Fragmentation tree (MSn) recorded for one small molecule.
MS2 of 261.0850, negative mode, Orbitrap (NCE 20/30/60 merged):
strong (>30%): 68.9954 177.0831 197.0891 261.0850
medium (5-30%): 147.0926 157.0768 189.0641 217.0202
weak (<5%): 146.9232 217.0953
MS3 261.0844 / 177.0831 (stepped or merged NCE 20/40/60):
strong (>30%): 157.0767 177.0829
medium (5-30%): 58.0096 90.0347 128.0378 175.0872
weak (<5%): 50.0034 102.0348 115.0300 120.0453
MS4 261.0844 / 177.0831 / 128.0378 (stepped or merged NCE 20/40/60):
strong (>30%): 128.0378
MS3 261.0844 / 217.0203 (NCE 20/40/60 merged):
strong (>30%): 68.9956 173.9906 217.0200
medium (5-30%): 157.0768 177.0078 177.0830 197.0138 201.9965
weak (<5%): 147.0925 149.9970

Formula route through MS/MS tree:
C11H12F3N2O2-, minus CH2F2O2 gives C10H10FN2-, minus C2H6F gives C8H4N2-
C11H12F3N2O2-, minus FH9O gives C11H3F2N2O-
Which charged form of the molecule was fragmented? [M-H]-. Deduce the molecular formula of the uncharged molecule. C11H13F3N2O2. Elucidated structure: CCC(C(=O)O)n1nc(C(F)(F)F)c2c1CCC2.
